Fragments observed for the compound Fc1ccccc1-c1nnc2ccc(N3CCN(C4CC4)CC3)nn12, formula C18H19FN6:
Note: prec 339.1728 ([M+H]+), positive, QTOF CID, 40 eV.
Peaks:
over 30%: [215.0739 [C11H8FN4+] 256.1004 [C13H11FN5+] 282.1157 [C15H13FN5+] 296.1199 [C15H13FN6+]]
5 to 30%: [79.0302 80.0511 [C5H6N+] 84.0818 [C5H10N+] 107.0613 133.0771 230.0847 [C11H9FN5+] 281.0957 [C14H10FN6+] 339.1740 [C18H20FN6+]]
CCS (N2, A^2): 178.6
